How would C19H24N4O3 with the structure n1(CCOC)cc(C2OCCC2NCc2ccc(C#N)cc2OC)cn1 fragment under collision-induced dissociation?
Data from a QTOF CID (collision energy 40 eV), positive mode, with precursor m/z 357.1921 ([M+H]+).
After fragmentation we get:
89.0385|0.12 [C7H5+]
91.0544|0.04 [C7H7+]
116.0499|1.00 [C8H6N+]
118.0652|0.11 [C8H8N+]
144.0560|0.07 [C8H6N3+]
146.0606|0.98 [C9H8NO+]
180.1138|0.06 [C9H14N3O+]
211.1313|0.03
